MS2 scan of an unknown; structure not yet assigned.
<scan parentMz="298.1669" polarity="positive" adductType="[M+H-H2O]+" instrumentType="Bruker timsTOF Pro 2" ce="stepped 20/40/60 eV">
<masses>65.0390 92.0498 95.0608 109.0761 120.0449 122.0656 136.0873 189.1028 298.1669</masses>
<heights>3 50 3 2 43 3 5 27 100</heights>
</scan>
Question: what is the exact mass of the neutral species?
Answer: 315.1695
Question: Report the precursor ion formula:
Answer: C16H20N5O+
Question: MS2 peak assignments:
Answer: 189.1028 C11H13N2O+, 136.0873 C7H10N3+, 120.0449 C7H6NO+, 95.0608 C5H7N2+, 92.0498 C6H6N+, 65.0390 C5H5+
Question: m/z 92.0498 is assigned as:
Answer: C6H6N+
Question: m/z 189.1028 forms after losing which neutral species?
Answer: C5H7N3
Question: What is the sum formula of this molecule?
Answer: C16H21N5O2
Question: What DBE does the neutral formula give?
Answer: 9
Question: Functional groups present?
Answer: amide, pyridine
Question: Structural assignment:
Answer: Cc1ccc(C(=O)N(C)CC2OCCC2c2ncn[nH]2)nc1C
